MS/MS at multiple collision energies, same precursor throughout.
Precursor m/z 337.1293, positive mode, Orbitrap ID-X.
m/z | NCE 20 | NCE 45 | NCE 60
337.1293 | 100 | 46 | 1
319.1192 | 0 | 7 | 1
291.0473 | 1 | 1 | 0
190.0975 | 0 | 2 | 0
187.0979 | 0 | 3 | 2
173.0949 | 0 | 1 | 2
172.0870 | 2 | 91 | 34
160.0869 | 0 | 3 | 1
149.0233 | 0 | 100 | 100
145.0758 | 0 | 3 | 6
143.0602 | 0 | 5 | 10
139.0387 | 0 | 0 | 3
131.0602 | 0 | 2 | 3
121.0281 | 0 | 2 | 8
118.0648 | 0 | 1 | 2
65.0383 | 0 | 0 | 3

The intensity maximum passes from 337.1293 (C18H17N4O3+) at low energy to 149.0233 (C8H5O3+) at high energy.
Question: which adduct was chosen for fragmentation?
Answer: [M+H]+
Question: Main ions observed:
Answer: 172.0870 C10H10N3+; 149.0233 C8H5O3+
Question: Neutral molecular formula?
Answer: C18H16N4O3
Question: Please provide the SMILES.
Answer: Cn1cc(-c2ccc(CNC(=O)c3ccc4c(c3)OCO4)cn2)cn1
